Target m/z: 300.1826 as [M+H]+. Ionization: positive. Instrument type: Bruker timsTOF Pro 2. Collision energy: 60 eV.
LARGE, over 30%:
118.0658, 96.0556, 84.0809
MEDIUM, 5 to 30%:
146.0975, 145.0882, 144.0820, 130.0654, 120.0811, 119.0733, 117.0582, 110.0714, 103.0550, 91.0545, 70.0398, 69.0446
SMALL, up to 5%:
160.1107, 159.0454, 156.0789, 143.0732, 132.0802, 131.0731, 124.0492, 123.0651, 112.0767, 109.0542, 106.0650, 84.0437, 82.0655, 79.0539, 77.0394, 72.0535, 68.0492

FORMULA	C16H21N5O
SMILES	CC(CNC(=O)C(C)n1cncn1)N1CCc2ccccc21
